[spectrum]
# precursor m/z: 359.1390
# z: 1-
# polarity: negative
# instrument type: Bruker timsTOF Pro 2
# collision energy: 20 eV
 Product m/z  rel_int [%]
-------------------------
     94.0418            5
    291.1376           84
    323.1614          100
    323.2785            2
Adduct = [M+Cl]-
Formula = C17H20N6O
Fragments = 323.1614 C17H19N6O-, 94.0418 C4H4N3-
Smiles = COC1CC(CNc2cc(C)nc(C#N)c2)N(c2ccncn2)C1
